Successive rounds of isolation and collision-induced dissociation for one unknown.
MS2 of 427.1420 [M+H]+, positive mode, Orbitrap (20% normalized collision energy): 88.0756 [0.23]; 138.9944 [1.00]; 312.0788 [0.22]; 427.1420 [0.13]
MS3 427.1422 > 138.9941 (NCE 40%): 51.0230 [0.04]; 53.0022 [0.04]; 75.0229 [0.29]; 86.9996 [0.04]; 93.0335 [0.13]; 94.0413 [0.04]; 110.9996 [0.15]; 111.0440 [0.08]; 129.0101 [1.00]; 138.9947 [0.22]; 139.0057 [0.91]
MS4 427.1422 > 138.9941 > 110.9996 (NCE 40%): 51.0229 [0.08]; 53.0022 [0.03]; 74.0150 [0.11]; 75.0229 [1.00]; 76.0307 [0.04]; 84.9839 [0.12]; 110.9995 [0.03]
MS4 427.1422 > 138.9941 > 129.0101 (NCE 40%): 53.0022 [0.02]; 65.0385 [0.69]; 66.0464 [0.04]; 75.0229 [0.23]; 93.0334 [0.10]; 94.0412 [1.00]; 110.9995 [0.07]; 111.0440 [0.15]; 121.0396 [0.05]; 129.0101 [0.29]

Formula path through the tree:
C23H24ClN2O4+ -(C16H20N2O3)-> C7H4ClO+ -(CO)-> C6H4Cl+
What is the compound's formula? C23H23ClN2O4. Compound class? Benzoylindoles. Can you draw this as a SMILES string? COc1ccc2c(c1)c(CC(=O)N1CCOCC1)c(C)n2C(=O)c1ccc(Cl)cc1.
